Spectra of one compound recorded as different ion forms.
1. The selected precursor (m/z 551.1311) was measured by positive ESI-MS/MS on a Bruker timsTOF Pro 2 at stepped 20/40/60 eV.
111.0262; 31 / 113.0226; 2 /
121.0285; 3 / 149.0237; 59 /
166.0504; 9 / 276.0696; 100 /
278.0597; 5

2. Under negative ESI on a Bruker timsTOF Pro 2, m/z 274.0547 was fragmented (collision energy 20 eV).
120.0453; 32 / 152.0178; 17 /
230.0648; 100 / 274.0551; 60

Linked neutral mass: 275.0619 from 551.1311 as [2M+H]+, 275.0620 from 274.0547 as [M-H]-
Formula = C14H13NO3S
Fragments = from the [2M+H]+ precursor, 276.0696 C14H14NO3S+, 166.0504 C8H8NO3+, 149.0237 C8H5O3+, 111.0262 C6H7S+
Smiles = O=C(O)c1cccc(C(=O)NCCc2ccsc2)c1
